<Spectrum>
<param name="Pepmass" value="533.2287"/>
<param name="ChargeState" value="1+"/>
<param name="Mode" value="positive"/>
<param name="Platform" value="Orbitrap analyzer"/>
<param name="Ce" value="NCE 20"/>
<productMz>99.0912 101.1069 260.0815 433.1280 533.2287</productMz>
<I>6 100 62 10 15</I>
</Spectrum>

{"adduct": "[M+H]+", "formula": "C29H27F3N6O", "fragments": "433.1280 C24H16F3N4O+, 260.0815 C16H10N3O+, 101.1069 C5H13N2+", "rdbe": "18", "smiles": "Cc1ccc(C(=O)Nc2ccc(CN3CCN(C)CC3)c(C(F)(F)F)c2)cc1C#Cc1cnc2[nH]ncc2c1"}
